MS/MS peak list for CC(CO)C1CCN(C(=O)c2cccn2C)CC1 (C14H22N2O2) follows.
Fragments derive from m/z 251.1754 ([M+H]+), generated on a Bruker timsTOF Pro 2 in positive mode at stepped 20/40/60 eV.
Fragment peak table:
67.0543 ... 0.02
80.0497 ... 0.10
81.0698 ... 0.02
108.0447 ... 1.00
109.1014 ... 0.04
110.0973 ... 0.04
126.1280 ... 0.04
140.1070 ... 0.03
152.1075 ... 0.04
170.1178 ... 0.14
251.1757 ... 0.14
CCS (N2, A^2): 159.9
